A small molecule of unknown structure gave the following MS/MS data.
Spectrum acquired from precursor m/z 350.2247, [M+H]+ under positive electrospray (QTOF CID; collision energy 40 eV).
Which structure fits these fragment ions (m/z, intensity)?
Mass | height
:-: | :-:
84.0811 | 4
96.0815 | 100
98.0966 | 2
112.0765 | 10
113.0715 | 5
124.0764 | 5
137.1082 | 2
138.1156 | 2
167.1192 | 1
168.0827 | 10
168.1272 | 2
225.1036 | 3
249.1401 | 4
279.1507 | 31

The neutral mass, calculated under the [M+H]+ assumption, is 350.2247 - 1.0073 = 349.2174 Da.
Formula: C19H28FN3O2, +2.5 ppm, RDBE 7 (one of 22 candidates at 10 ppm).
Fragment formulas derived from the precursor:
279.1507 C15H20FN2O2+, loss of pyrrolidine (C4H9N)
249.1401 C14H18FN2O+, loss of C5H11NO
225.1036 C11H14FN2O2+, loss of C8H15N
168.0827 C9H11FNO+, loss of C10H18N2O
113.0715 C5H9N2O+, loss of C14H20FNO
112.0765 C6H10NO+, loss of C13H19FN2O
96.0815 C6H10N+, loss of C13H19FN2O2
84.0811 C5H10N+, loss of C14H19FN2O2; tetrahydropyridinium (piperidine type)
Assign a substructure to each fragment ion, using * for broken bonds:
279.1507 *C1CCCN(CC(=O)NCCOc2cccc(F)c2)C1
It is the C19H28FN3O2 compound drawn as O=C(CN1CCCC(N2CCCC2)C1)NCCOc1cccc(F)c1.
